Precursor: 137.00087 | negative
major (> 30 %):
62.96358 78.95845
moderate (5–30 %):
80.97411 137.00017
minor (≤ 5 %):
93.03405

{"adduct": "[M-H]-", "neutral_mass": "138.0082", "candidate_formulas": "C3H7O4P (-0.4 ppm), C4H7ClO3 (-1.6 ppm)", "formula": "C3H7O4P", "fragments": "80.97411 H2O3P-; 78.95845 O3P-; 62.96358 O2P-", "diagnostic_ions": "78.95845 = metaphosphate", "name": "Fosfomycin", "smiles": "CC1OC1P(=O)(O)O", "reported_from": "Streptomyces wedmorensis, Streptomyces fradiae and 6 more", "instrument": "Orbitrap ID-X", "collision_energy": "30% (normalized)"}
